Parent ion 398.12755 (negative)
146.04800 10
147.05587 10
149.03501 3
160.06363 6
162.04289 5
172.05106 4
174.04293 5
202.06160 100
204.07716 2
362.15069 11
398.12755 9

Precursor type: [M-H]-
Formula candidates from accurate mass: C21H22ClN3O3 (-0.4 ppm), C13H26ClN5O5S (+1.3 ppm), C15H26FNO8S (-3.7 ppm); 67 CHNOPSFCl formulas within 5 ppm
Suggest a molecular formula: C21H22ClN3O3
Formula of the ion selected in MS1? C21H21ClN3O3-
Can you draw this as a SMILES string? Cn1c(=O)[nH]c2ccc(C(=O)NCC3(c4ccccc4Cl)CCOCC3)cc21
Instrument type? Orbitrap ID-X
Energy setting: NCE 45
